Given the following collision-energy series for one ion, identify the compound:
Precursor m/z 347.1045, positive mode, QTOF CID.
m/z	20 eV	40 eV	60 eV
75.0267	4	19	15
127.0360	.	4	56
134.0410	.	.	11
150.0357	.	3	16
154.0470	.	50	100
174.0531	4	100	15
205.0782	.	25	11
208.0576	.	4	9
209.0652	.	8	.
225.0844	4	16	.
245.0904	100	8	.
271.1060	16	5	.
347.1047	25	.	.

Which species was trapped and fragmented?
[M+H]+
Which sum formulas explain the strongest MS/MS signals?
271.1060 C13H14F3N2O+; 245.0904 C11H12F3N2O+; 174.0531 C8H7F3N+; 75.0267 C3H7S+
Based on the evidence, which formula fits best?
C15H17F3N2O2S
Identify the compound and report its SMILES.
C1CC(NC(=O)C(C)SC)C(=O)N1c1ccccc1C(F)(F)F
